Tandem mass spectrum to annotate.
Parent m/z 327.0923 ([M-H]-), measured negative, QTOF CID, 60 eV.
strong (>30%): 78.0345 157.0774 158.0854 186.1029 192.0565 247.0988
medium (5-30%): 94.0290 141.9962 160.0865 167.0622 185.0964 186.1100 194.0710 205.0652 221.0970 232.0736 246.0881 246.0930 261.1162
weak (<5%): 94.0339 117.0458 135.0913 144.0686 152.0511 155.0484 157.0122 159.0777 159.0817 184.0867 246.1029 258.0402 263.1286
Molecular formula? C16H16N4O2S. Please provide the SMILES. Cc1nc(-c2cccc(NS(=O)(=O)c3cccnc3)c2)[nH]c1C. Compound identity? N-[3-(4,5-dimethyl-1H-imidazol-2-yl)phenyl]pyridine-3-sulfonamide.
